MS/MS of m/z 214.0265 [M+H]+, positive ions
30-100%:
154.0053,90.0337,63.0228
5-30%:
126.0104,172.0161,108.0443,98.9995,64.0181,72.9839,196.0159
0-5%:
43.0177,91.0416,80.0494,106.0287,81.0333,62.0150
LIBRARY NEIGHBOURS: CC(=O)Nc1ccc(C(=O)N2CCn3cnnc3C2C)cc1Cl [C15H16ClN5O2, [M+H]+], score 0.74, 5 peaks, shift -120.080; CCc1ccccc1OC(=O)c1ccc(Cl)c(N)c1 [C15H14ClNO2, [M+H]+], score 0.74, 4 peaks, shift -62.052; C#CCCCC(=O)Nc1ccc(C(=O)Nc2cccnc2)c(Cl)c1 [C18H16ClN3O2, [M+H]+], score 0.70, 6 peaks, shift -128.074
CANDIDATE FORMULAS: C9H8ClNO3 (-0.2 ppm), C8H8NO4P (+0.6 ppm), C5H9FNO5P (-4.8 ppm); 8 CHNOPSFCl formulas within 5 ppm
FORMULA: C9H8ClNO3
FRAGMENTS: 154.0053 C7H5ClNO+, 126.0104 C6H5ClN+, 90.0337 C6H4N+
SMILES: CC(=O)Nc1c(Cl)cccc1C(=O)O
INSTRUMENT: Orbitrap ID-X, MSn scans merged into one pseudo-MS2
COLLISION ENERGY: NCE 15/20/40/60 merged
